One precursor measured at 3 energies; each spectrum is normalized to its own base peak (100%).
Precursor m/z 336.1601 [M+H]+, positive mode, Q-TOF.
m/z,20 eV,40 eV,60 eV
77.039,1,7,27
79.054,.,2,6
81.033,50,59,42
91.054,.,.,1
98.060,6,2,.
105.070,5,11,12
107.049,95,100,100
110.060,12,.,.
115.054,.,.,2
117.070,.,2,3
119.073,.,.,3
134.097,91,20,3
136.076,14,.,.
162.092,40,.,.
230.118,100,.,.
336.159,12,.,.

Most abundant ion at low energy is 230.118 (C14H16NO2+); at high energy it is 107.049 (C7H7O+).
fragments	230.118 C14H16NO2+, 162.092 C10H12NO+, 136.076 C8H10NO+, 134.097 C9H12N+, 110.060 C6H8NO+, 107.049 C7H7O+, 105.070 C8H9+, 81.033 C5H5O+
formula	C21H21NO3
smiles	Cc1ccc(CC(=O)N(Cc2ccc(O)cc2)Cc2ccco2)cc1
name	N-[(furan-2-yl)methyl]-N-[(4-hydroxyphenyl)methyl]-2-(4-methylphenyl)acetamide
